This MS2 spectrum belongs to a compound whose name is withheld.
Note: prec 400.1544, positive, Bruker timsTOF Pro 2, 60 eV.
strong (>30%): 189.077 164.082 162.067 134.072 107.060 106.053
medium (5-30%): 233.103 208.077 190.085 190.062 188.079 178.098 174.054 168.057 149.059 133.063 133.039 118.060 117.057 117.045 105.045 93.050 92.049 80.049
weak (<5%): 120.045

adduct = [M+H]+
neutral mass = 399.1462
fragments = 189.077 C9H9N4O+; 162.067 C8H8N3O+; 134.072 C7H8N3+
formula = C20H22ClN5O2
name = 4-[4-(5-chloro-2-methylphenyl)piperazine-1-carbonyl]-1,6-dimethyl-1H,2H,3H-pyrazolo[3,4-b]pyridin-3-one
smiles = c1c(Cl)ccc(C)c1N1CCN(C(=O)c2cc(C)nc3c2c(=O)[nH]n3C)CC1
